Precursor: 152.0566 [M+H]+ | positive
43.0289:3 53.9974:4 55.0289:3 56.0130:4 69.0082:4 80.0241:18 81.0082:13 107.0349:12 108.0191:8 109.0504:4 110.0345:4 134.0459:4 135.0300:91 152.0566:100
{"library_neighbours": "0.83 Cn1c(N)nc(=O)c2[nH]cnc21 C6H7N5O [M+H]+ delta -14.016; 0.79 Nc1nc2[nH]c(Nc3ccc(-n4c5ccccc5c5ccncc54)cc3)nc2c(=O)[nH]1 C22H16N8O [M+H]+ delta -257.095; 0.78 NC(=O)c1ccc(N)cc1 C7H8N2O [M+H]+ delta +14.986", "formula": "C5H5N5O", "precursor_ion": "C5H6N5O+", "neutral_losses": "H3N (ammonia) to 135.0300; H2O (water) to 134.0459", "name": "Isoxanthopterin", "smiles": "Nc1[nH]c(=O)nc2nc[nH]c12", "instrument": "Orbitrap ID-X, MSn scans merged into one pseudo-MS2", "collision_energy": "stepped or merged NCE 20/40/45/60"}
